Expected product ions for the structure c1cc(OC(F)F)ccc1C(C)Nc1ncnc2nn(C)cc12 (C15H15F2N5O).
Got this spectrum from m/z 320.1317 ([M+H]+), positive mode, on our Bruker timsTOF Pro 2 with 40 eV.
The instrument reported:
Strong, > 30 %: 121.0655 133.0514 150.0781 171.0626 | Medium, 5–30 %: 103.0547 123.0651 | Weak, ≤ 5 %: 131.0498
